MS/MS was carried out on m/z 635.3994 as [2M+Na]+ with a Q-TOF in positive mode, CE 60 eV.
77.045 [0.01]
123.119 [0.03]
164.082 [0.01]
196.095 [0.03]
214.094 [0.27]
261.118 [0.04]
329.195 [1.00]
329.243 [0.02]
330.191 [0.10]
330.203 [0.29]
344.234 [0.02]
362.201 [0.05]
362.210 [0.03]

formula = C16H26N4O2
smiles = C1COCC(CC)N1C(=O)NC1CCCCC1n1cccn1
name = 3-ethyl-N-[2-(1H-pyrazol-1-yl)cyclohexyl]morpholine-4-carboxamide
